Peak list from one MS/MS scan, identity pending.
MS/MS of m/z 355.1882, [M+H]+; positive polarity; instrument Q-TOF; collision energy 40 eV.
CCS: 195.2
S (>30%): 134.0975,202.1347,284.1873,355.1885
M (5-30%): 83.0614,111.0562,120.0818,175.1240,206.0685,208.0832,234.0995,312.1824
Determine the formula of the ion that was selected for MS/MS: C18H23N6O2+. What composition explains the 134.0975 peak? C9H12N+. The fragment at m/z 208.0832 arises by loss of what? C10H13N. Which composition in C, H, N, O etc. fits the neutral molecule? C18H22N6O2. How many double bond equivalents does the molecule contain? 11. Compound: 3,7-dimethyl-8-[4-(6-methylpyridin-3-yl)piperidin-1-yl]-2,3,6,7-tetrahydro-1H-purine-2,6-dione. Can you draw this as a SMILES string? Cc1ccc(C2CCN(c3nc4c(c(=O)[nH]c(=O)n4C)n3C)CC2)cn1.
